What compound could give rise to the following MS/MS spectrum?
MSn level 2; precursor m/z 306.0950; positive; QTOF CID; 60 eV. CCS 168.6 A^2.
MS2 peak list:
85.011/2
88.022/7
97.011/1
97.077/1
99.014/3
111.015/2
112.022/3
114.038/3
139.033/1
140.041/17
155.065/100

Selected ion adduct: [M+H]+. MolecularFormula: C11H19N3O3S2. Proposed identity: 5-(2-methoxyethanesulfonyl)-N,N-dimethyl-4H,5H,6H,7H-[1,3]thiazolo[5,4-c]pyridin-2-amine. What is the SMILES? COCCS(=O)(=O)N1CCc2nc(N(C)C)sc2C1.
